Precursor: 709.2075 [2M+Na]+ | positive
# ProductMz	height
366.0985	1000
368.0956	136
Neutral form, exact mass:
343.1088
Molecular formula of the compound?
C18H18ClN3O2
Instrument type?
Bruker timsTOF Pro 2
Collision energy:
stepped 20/40/60 eV
CCS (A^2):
260.3
